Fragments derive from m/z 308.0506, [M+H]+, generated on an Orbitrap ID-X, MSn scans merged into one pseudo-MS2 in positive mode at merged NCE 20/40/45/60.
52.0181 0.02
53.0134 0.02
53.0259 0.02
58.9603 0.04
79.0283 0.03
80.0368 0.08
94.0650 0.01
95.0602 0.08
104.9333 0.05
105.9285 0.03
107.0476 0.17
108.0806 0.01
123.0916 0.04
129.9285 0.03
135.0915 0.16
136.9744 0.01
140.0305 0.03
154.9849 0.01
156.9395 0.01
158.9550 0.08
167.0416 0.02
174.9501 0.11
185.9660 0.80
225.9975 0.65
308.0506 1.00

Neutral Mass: 307.0433
Formula: C12H14BrN5
Precursor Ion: C12H15BrN5+
Fragments: 225.9975 C8H9BrN3+; 185.9660 C5H5BrN3+; 158.9550 C4H4BrN2+; 135.0915 C8H11N2+; 123.0916 C7H11N2+; 107.0476 C5H5N3+; 95.0602 C5H7N2+; 80.0368 C4H4N2+
Smiles: Cc1cnn(CC2CN(c3ncc(Br)cn3)C2)c1
